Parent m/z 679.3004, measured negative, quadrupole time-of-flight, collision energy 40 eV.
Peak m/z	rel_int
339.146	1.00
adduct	[2M-H]-
neutral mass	340.1535
formula	C18H20N4O3
precursor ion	C36H39N8O6-
name	2-amino-6-{1-[2-(prop-2-en-1-yloxy)benzoyl]pyrrolidin-3-yl}pyrimidin-4-ol
smiles	C=CCOc1ccccc1C(=O)N1CCC(c2cc(O)nc(N)n2)C1
